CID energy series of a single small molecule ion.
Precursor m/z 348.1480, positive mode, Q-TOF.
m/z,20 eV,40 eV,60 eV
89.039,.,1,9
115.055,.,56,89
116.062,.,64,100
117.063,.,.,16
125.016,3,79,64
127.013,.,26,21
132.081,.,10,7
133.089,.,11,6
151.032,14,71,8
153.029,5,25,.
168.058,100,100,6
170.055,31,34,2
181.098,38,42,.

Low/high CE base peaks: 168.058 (C9H11ClN+) / 116.062 (C9H8+).
ADDUCT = [M+H]+
FRAGMENTS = 181.098 C9H13N2O2+; 168.058 C9H11ClN+; 151.032 C9H8Cl+; 133.089 C9H11N+; 132.081 C9H10N+; 125.016 C7H6Cl+; 116.062 C9H8+; 115.055 C9H7+
FORMULA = C18H22ClN3O2
SMILES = Cc1noc(C)c1CCCNC(=O)NC1CC1c1cccc(Cl)c1
